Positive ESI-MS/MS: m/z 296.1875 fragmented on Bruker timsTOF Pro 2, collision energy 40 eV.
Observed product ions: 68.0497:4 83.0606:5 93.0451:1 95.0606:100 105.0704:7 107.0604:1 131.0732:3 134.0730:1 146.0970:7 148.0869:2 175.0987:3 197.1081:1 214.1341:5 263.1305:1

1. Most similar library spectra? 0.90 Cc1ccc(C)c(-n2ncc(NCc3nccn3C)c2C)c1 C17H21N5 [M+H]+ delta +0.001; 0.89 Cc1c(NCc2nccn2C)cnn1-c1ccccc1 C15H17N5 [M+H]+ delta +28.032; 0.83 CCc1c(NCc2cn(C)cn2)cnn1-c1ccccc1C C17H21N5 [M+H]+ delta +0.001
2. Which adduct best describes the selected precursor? [M+H]+
3. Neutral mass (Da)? 295.1797
4. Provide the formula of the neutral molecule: C17H21N5
5. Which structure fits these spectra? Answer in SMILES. Cc1ccc(C)c(-n2ncc(NCc3cn(C)cn3)c2C)c1
6. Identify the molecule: 1-(2,5-dimethylphenyl)-5-methyl-N-[(1-methyl-1H-imidazol-4-yl)methyl]-1H-pyrazol-4-amine
